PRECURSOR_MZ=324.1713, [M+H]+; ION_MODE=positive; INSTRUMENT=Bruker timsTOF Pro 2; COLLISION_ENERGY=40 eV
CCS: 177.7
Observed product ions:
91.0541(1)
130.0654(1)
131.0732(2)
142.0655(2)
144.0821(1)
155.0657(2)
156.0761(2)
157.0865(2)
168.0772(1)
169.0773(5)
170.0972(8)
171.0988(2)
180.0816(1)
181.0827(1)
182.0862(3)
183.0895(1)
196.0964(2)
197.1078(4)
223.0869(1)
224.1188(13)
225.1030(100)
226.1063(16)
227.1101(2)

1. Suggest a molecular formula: C19H21N3O2
2. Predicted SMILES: Cc1ccccc1-n1nc(C(=O)N2C3COCC2C3)c2c1CCC2
